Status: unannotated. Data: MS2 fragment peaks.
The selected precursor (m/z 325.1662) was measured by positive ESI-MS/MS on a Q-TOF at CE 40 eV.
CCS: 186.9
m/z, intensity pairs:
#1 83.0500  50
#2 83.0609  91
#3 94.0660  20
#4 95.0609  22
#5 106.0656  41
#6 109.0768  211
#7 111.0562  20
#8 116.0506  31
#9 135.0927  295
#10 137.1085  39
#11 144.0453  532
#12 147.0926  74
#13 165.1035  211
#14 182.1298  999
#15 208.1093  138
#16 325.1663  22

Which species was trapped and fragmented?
[M+H]+
Identify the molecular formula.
C18H20N4O2
In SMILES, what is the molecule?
Cn1cncc1C1CC(NC(=O)c2cc3ccccc3[nH]2)CCO1
